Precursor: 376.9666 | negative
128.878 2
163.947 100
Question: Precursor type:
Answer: [M+Cl]-
Question: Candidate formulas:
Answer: C14H9Cl2FN2O3 (-0.7 ppm), C9H8F2N2O8S (+0.7 ppm), C11H5F2N4O5P (+1.9 ppm); 62 CHNOPSFCl formulas within 5 ppm
Question: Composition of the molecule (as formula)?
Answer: C14H9Cl2FN2O3
Question: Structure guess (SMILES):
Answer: COC(=O)c1cccc(NC(=O)c2cc(F)c(Cl)nc2Cl)c1
Question: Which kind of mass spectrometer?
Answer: Orbitrap ID-X
Question: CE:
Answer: 60% (normalized)
